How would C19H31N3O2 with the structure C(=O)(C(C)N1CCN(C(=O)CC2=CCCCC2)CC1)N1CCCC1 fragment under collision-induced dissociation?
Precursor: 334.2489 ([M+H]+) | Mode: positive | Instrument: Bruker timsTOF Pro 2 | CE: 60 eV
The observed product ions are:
- over 30%: 95.086 [C7H11+], 113.108 [C6H13N2+]
- 5 to 30%: 67.055 [C5H7+], 70.065 [C4H8N+], 84.081 [C5H10N+], 93.070 [C7H9+], 123.081 [C8H11O+], 192.138 [C12H18NO+]
CCS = 188.5
